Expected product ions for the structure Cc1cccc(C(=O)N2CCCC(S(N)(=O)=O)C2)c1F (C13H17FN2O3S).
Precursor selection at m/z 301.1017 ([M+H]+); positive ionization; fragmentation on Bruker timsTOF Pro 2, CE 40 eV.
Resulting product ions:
    83.030; 2%
    109.045; 16% (C7H6F+)
    137.040; 100% (C8H6FO+)
